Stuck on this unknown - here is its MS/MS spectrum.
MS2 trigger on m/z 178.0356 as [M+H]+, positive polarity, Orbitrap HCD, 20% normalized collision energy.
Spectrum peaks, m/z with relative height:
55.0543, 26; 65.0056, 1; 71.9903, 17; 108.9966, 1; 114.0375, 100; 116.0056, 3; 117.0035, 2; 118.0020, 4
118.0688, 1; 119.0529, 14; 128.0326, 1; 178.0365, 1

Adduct [M+H]+ -> M = 178.0356 - 1.0073 = 177.0283 Da
The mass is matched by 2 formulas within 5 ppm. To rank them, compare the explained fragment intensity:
C6H11NOS2 +0.7 ppm, 94%
C6H3N5O2 -2.0 ppm, 1%
m/z 114.0375 unexplained by C6H3N5O2; explained by C6H11NOS2 as C5H8NS+.
Final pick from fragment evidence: C6H11NOS2, at +0.7 ppm, RDBE 2.
Fragment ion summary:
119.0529 C5H11OS+, loss of CHNS
114.0375 C5H8NS+, loss of CH4OS
71.9903 C2H2NS+, loss of C4H10OS
55.0543 C4H7+, loss of C2H5NOS2
Result: 4-Methylsulfinylbutyl isothiocyanate | C6H11NOS2 | C[S+]([O-])CCCCN=C=S
So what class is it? Organosulfur compounds / Sulfoxides
